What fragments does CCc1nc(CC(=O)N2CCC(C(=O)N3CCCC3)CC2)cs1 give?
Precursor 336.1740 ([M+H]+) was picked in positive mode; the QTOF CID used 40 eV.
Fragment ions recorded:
112.0762 100 C6H10NO+
126.0377 93 C6H8NS+
154.0329 81 C7H8NOS+
183.1502 44 C10H19N2O+
72.0810 21 C4H10N+
84.0811 20 C5H10N+
166.1235 5 C10H16NO+
70.9955 4
94.0655 2 C6H8N+
CCS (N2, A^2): 177.2
